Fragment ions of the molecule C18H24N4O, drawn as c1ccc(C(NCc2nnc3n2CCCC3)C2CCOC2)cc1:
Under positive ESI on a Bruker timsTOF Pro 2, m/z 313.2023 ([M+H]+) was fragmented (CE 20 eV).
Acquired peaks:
<mz>91.0552 117.0705 120.0816 124.0875 136.0877 143.0861 153.1140 165.1143 313.2028</mz>
<i>0.03 0.02 0.02 0.20 0.08 0.17 0.72 0.10 1.00</i>
CCS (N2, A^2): 175.8
